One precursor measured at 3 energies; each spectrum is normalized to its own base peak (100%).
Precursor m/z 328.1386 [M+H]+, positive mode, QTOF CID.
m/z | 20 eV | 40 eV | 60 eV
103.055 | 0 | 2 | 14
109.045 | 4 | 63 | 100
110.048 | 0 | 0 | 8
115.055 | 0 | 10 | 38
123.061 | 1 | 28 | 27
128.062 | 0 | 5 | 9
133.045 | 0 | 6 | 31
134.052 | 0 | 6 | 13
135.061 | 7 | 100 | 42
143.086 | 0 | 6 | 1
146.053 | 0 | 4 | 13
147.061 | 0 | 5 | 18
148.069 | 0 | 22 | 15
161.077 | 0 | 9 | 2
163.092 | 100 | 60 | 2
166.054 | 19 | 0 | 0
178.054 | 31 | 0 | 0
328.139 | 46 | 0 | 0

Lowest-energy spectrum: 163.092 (C11H12F+) on top. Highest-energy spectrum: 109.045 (C7H6F+) on top.
{"fragments": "178.054 C6H12NO3S+; 166.054 C5H12NO3S+; 163.092 C11H12F+; 148.069 C10H9F+; 147.061 C10H8F+; 146.053 C10H7F+; 135.061 C9H8F+; 133.045 C9H6F+", "formula": "C16H22FNO3S", "smiles": "CCCS(=O)(=O)CC(=O)N1CC(C)CC1c1ccccc1F", "name": "1-[2-(2-fluorophenyl)-4-methylpyrrolidin-1-yl]-2-(propane-1-sulfonyl)ethan-1-one"}
